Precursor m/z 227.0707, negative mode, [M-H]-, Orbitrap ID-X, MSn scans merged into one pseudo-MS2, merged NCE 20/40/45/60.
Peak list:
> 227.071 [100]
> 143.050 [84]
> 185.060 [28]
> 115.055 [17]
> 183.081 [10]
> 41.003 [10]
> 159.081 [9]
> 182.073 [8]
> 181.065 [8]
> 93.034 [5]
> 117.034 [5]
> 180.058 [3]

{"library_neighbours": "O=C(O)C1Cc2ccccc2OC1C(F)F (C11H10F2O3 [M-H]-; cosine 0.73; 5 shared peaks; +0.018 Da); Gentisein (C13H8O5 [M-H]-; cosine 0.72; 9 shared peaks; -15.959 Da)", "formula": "C14H12O3", "precursor_ion": "C14H11O3-", "fragments": "183.081 C13H11O-, 182.073 C13H10O-, 181.065 C13H9O-, 117.034 C8H5O-, 93.034 C6H5O-", "class": "Phenylpropanoids and polyketides / Stilbenes", "smiles": "Oc1ccc(C=Cc2cc(O)cc(O)c2)cc1", "name": "resveratrol", "reported_from": "Vitis vinifera, Gnetum gnemon, Arachis hypogaea, Gnetum latifolium and 103 more"}
